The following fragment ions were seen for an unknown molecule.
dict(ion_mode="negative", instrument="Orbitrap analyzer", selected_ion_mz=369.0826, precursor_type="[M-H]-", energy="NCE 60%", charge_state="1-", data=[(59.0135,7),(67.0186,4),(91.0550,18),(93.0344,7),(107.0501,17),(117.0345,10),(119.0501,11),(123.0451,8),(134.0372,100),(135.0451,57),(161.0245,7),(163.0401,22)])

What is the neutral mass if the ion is [M-H]-? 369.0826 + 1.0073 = 370.0899 Da.
Within 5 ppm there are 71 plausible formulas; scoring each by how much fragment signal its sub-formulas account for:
C16H18O10 -0.3 ppm, 100%
C12H14F4N4O5 -0.4 ppm, 100%
C17H22O5S2 -2.7 ppm, 100%
Result: C16H18O10 (-0.3 ppm, RDBE 8). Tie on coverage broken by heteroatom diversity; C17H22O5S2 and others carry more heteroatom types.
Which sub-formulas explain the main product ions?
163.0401 C9H7O3-, loss of C7H10O7; coumarate
135.0451 C8H7O2-, loss of C8H10O8
134.0372 C8H6O2-, loss of C8H11O8
123.0451 C7H7O2-, loss of C9H10O8
119.0501 C8H7O-, loss of C8H10O9
117.0345 C8H5O-, loss of C8H12O9
107.0501 C7H7O-, loss of C9H10O9
Matched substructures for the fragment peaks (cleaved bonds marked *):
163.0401 *C=Cc1cc2c(cc1O*)OCO2
123.0451 *c1cc2c(cc1*)OCO2
Top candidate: Thyrsifloside, C16H18O10, SMILES c1(C=CC(=O)O)cc2c(cc1OC1OC(CO)C(O)C(O)C1O)OCO2
Structural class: Organooxygen compounds / Carbohydrates and carbohydrate conjugates
